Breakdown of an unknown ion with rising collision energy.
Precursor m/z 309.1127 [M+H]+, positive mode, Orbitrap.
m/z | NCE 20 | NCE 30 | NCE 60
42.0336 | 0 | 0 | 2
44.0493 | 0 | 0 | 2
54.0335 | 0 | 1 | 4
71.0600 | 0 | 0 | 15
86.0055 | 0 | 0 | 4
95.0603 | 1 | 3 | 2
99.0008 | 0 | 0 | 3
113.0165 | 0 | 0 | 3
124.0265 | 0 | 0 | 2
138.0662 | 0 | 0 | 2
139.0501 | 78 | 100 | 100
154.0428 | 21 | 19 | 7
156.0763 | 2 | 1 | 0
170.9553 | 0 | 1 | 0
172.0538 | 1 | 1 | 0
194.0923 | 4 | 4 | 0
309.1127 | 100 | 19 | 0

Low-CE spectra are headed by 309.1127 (C12H17N6O2S+); high-CE spectra are headed by 139.0501 (C6H7N2O2+).
- Which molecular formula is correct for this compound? C12H16N6O2S
- Putative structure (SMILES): C(=O)(NC1CN(c2nnc(C)s2)C1)c1cn(C)nc1OC
